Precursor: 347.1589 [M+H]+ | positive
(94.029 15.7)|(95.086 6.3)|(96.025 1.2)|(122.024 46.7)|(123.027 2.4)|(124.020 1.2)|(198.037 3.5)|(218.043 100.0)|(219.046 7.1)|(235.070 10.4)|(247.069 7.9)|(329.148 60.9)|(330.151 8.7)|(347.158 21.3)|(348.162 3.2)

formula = C16H21F3N2O3
precursor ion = C16H22F3N2O3+
fragments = 329.148 C16H20F3N2O2+, 218.043 C9H7F3NO2+, 122.024 C6H4NO2+
neutral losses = H2O (water) to 329.148
smiles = CC(Oc1ncccc1C(=O)NCC1(CO)CCCC1)C(F)(F)F
instrument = Bruker timsTOF Pro 2
collision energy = stepped 20/40/60 eV
ccs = 172.1
